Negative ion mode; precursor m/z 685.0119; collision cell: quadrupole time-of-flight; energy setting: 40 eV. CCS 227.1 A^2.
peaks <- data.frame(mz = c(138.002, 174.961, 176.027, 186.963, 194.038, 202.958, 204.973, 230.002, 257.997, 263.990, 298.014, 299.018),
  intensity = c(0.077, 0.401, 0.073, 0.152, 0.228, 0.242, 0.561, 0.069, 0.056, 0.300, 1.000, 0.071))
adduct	[2M-H]-
formula	C11H12ClF2NO5S
smiles	COc1c(C(=O)O)cc(Cl)cc1S(=O)(=O)N(C)CC(F)F
